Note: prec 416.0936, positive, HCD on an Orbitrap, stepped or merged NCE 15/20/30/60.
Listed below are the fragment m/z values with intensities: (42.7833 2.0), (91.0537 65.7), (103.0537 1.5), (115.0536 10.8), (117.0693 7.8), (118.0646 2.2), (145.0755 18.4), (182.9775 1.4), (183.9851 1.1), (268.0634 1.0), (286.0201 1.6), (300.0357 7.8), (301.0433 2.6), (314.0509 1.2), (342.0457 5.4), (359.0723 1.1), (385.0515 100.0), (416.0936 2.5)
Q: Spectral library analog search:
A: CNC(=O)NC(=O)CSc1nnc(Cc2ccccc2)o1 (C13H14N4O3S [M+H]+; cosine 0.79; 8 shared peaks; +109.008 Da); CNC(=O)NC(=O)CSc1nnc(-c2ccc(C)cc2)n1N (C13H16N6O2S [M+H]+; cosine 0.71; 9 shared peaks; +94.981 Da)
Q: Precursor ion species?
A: [M+H]+
Q: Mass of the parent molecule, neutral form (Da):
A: 415.0870
Q: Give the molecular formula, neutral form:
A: C19H18ClN5O2S
Q: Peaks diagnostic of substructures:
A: 91.0537 = benzyl/tropylium
Q: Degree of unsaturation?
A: 13
Q: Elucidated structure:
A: CNC(=O)NC(=O)CSc1nnc(Cc2ccccc2)n1-c1ccc(Cl)cc1
